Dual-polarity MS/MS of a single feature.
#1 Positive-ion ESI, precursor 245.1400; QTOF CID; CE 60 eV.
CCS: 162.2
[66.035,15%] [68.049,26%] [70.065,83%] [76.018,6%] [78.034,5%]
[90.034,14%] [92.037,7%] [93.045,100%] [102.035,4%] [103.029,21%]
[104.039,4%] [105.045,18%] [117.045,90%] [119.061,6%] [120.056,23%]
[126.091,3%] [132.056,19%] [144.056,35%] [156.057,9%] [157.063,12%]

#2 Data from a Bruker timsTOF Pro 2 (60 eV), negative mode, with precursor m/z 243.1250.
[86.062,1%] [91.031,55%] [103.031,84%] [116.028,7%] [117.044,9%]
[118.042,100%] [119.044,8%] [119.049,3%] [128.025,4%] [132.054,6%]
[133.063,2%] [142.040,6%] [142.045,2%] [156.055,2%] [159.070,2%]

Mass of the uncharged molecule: 244.1327 from 245.1400 as [M+H]+; 244.1323 from 243.1250 as [M-H]-.
Proposed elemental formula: C13H16N4O. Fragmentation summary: from the [M+H]+ precursor, 144.056 C8H6N3+; 117.045 C7H5N2+; 93.045 C5H5N2+; 70.065 C4H8N+; 68.049 C4H6N+. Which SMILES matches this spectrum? N(c1ccc(C#N)nc1)C1CCN(C(=O)CC)C1.
